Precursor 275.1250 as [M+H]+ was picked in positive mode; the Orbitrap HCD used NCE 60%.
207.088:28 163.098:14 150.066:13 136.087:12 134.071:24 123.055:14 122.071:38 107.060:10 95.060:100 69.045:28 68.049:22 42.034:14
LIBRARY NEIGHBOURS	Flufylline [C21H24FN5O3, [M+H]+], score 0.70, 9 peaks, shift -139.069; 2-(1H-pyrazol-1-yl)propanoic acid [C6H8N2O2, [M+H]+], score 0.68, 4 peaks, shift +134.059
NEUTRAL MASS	274.1178
FORMULA	C12H14N6O2
FRAGMENTS	207.088 C9H11N4O2+, 163.098 C8H11N4+, 95.060 C5H7N2+, 69.045 C3H5N2+
SMILES	Cn1c(=O)c2c(ncn2CCn2cccn2)n(C)c1=O
